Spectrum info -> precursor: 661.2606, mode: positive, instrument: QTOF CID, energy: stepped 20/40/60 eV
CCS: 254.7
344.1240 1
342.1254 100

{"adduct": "[2M+Na]+", "formula": "C16H21N3O2S"}
